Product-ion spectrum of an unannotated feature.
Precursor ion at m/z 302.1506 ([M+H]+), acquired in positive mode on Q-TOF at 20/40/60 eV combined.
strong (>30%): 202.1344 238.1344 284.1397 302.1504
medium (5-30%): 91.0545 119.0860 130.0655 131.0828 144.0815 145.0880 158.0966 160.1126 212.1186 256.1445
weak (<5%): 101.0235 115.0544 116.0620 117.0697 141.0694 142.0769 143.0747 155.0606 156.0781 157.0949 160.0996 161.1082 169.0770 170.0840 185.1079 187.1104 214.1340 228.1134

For [M+H]+ the neutral molecule weighs 302.1506 - 1.0073 = 301.1433.
Of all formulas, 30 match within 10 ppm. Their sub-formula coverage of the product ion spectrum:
C16H19N3O3 +2.3 ppm, 99%
C14H24NO4P -3.2 ppm, 87%
C14H16FN7 -6.0 ppm, 82%
C9H16FN9O2 +7.4 ppm, 81%
C11H17F2N7O -9.8 ppm, 82%
Record: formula C16H19N3O3; mass accuracy +2.3 ppm; RDBE 9; chosen by fragment support.
Major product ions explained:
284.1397 C16H18N3O2+, loss of water (H2O)
256.1445 C15H18N3O+, loss of formic acid (or H2O + CO) (CH2O2)
238.1344 C15H16N3+, loss of CH4O3
212.1186 C13H14N3+, loss of C3H6O3
202.1344 C12H16N3+, loss of C4H4O3
185.1079 C12H13N2+, loss of C4H7NO3
170.0840 C11H10N2+, loss of C5H10NO3
169.0770 C11H9N2+, loss of C5H11NO3
119.0860 C9H11+, loss of C7H9N3O3
Likely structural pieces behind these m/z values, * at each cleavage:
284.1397 *C(=O)CCC(=O)Nc1cc(-c2cc(C)c(C)cc2C)n[nH]1
256.1445 *CCC(=O)Nc1cc(-c2cc(C)c(C)cc2C)n[nH]1
202.1344 *Nc1cc(-c2cc(C)c(C)cc2C)n[nH]1
185.1079 *c1cc(-c2cc(C)c(C)cc2C)n[nH]1
Matched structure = 3-{[3-(2,4,5-trimethylphenyl)-1H-pyrazol-5-yl]carbamoyl}propanoic acid, C16H19N3O3, Cc1cc(C)c(-c2cc(NC(=O)CCC(=O)O)[nH]n2)cc1C
